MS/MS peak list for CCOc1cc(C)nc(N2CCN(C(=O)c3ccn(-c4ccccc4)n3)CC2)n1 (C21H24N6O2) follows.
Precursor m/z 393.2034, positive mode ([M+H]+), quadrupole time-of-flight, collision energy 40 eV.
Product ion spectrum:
BEGIN PEAKS
116.050|3
152.082|3
170.071|6
171.056|100
214.098|12
393.204|2
END PEAKS
Collision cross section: 190.1
